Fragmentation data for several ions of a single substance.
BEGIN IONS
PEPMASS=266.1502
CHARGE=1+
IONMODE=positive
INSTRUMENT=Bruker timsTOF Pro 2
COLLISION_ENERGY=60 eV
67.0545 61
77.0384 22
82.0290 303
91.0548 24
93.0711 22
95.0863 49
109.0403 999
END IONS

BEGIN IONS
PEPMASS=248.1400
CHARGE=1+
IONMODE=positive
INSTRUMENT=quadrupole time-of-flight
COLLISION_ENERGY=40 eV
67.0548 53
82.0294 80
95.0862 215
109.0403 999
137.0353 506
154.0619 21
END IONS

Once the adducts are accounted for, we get 265.1429 from 266.1502 as [M+H]+, 265.1433 from 248.1400 as [M+H-H2O]+.
Question: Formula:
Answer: C13H19N3O3
Question: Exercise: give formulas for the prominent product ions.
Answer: from the [M+H]+ precursor, 109.0403 C5H5N2O+, 95.0863 C7H11+, 82.0290 C4H4NO+, 67.0545 C5H7+
Question: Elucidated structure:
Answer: COc1cnc(C(=O)NCC2CCCCC2O)nc1
